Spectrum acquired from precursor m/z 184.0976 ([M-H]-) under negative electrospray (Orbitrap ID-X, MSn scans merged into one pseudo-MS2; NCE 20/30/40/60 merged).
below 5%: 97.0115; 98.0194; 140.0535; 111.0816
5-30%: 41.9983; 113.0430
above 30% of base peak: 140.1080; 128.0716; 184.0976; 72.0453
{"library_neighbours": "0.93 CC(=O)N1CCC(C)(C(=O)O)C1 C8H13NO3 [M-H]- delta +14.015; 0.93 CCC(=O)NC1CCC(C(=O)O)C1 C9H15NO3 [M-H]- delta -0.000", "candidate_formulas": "C9H15NO3 (-1.7 ppm)", "formula": "C9H15NO3", "fragments": "140.1080 C8H14NO-, 128.0716 C6H10NO2-, 72.0453 C3H6NO-, 41.9983 CNO-", "diagnostic_ions": "41.9983 = cyanate", "smiles": "CCC(=O)N1CCCC(C(=O)O)C1"}
